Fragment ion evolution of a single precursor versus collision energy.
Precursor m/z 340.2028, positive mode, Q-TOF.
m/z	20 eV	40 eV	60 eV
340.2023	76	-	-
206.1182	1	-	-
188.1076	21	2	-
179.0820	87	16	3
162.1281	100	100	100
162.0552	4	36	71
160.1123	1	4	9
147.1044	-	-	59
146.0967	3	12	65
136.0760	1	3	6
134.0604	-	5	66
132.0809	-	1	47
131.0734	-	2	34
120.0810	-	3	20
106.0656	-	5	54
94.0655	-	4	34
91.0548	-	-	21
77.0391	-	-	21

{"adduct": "[M+H]+", "formula": "C20H25N3O2", "smiles": "c1cccc2c1C(C)(C)C(C)N2C(=O)c1[nH]c(C)c(C(N)=O)c1CC", "name": "4-ethyl-2-methyl-5-(2,3,3-trimethyl-2,3-dihydro-1H-indole-1-carbonyl)-1H-pyrrole-3-carboxamide"}
